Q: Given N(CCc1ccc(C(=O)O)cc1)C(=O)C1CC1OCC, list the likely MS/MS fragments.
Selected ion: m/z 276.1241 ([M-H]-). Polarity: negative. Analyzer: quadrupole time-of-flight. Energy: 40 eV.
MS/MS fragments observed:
intense	82.031 [C4H4NO-] 91.056 [C7H7-]
moderate	72.046 [C3H6NO-]
faint	100.039 [C4H6NO2-] 128.072 [C6H10NO2-]
Ion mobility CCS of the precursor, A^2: 169.2
